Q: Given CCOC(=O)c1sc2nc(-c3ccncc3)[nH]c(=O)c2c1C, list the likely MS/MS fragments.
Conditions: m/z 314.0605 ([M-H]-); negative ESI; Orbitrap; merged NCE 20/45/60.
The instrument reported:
+++ (over 30%)	314.0604 [C15H12N3O3S-],242.0389 [C12H8N3OS-]
++ (5 to 30%)	65.9980,136.9936,241.0310
+ (up to 5%)	286.0291 [C13H8N3O3S-],209.0593,94.9956,78.0344 [C5H4N-],110.0066
